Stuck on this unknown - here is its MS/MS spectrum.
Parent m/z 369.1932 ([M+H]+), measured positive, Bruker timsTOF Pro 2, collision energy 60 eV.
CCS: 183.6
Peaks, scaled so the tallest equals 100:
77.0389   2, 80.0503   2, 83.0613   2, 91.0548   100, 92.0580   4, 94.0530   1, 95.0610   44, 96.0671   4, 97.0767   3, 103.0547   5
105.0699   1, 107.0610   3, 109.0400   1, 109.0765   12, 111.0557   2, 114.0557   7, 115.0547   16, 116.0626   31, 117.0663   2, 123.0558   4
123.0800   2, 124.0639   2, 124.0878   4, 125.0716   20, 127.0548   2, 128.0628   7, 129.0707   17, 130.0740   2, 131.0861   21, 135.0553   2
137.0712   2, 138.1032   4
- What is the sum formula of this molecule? C20H24N4O3
- Proposed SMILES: CN1C(=O)COC(C(=O)NCC2CC2c2ccccc2)C1c1cnn(C)c1
